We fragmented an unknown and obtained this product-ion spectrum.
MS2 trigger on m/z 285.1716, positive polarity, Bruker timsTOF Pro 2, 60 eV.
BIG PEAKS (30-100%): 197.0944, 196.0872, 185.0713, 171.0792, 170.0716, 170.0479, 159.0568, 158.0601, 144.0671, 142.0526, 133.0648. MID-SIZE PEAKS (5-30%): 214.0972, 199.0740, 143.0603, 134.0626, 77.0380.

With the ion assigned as [M+H]+, the free molecule has mass 285.1716 - 1.0073 = 284.1643.
10 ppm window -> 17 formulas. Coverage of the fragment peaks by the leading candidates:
C16H20N4O +2.2 ppm, 97%
C8H24N6O3S +4.4 ppm, 75%
C11H20F4N4 +6.7 ppm, 58%
C9H17FN10 +7.6 ppm, 81%
Final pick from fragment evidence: C16H20N4O, at +2.2 ppm, RDBE 9.
Fragment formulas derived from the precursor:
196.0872 C12H10N3+, loss of C4H11NO
185.0713 C11H9N2O+, loss of C5H12N2
170.0716 C10H8N3+, loss of C6H13NO
144.0671 C9H8N2+, loss of C7H13N2O
142.0526 C9H6N2+, loss of C7H15N2O
Fragment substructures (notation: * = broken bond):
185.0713 *c1nccc(-c2ccc(OC)cc2)n1
Formula C16H20N4O - structure c1cc(-c2ccnc(N3CCC(N)CC3)n2)ccc1OC.
